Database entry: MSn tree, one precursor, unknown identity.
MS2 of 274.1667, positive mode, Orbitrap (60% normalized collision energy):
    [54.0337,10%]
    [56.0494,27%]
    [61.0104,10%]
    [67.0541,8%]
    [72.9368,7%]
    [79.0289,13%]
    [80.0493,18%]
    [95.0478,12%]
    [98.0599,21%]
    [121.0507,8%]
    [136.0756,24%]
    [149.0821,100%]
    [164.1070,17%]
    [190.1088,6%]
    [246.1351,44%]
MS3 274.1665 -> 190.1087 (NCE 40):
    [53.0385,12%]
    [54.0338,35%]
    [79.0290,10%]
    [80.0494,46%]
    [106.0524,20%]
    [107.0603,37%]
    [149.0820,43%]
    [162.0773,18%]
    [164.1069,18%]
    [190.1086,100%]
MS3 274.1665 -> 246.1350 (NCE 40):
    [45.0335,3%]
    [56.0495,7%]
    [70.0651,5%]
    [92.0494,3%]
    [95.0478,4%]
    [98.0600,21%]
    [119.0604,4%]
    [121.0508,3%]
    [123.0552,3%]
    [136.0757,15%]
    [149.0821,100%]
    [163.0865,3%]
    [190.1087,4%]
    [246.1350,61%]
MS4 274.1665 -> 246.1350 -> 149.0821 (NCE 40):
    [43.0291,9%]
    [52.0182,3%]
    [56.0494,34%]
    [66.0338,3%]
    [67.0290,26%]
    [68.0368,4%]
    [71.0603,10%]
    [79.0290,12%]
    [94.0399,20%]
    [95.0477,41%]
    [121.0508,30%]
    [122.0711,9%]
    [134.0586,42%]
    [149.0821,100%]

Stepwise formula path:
C14H20N5O+ -(C5H8O)-> C9H12N5+
C14H20N5O+ -(C2H4)-> C12H16N5O+ -(C5H7NO)-> C7H9N4+
ADDUCT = [M+H]+
FORMULA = C14H19N5O
SMILES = CCc1nnc2ccc(N3CCOC4(CCC4)C3)nn12
